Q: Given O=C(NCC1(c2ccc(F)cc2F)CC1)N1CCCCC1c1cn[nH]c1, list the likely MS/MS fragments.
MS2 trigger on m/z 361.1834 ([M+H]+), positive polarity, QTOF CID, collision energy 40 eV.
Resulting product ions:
{"x": [81.0448, 84.0808, 107.0603, 127.0360, 133.0760, 135.0922, 139.0361, 152.1187, 167.0674, 178.0985, 184.0935],
 "abundance": [76, 1000, 43, 83, 22, 77, 28, 41, 94, 33, 68],
 "ion": ["C4H5N2+", "C5H10N+", "C6H7N2+", "C7H5F2+", "C8H9N2+", "C8H11N2+", "C8H5F2+", "C8H14N3+", "C10H9F2+", "C9H12N3O+", "C10H12F2N+"]}
Ion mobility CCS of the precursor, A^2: 180.8
